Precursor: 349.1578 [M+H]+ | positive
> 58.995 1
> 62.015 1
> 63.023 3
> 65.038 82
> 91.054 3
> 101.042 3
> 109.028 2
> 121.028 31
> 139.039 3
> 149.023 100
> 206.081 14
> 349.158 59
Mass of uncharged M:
348.1508
Formula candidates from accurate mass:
C18H24N2O3S (-0.7 ppm), C16H26FO5P (+1.0 ppm), C16H18F2N6O (-1.4 ppm); 35 CHNOPSFCl formulas within 5 ppm
Empirical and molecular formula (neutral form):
C18H24N2O3S
What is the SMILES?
O=C(c1ccc2c(c1)OCO2)N1CCCN(C2CCSCC2)CC1
Instrument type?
Orbitrap ID-X, MSn scans merged into one pseudo-MS2
CE:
stepped or merged NCE 20/40/45/60
